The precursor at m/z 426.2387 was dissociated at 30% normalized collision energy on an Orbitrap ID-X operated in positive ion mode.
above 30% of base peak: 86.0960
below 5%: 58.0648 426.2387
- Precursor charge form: [M+H]+
- neutral_monoisotopic_mass: 425.2315
- Candidate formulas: C24H31N3O4 (-0.1 ppm), C17H31N9O2S (-1.7 ppm), C25H27N7 (-3.2 ppm), C23H36ClNO4 (-4.4 ppm), C14H32ClF4N7O (+5.0 ppm); 39 CHNOPSFCl formulas within 5 ppm
- What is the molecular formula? C24H31N3O4
- Inferred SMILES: CCN(CC)CC(=O)N1N=C(c2ccc(OC)cc2)CC1c1cccc(OC)c1OC
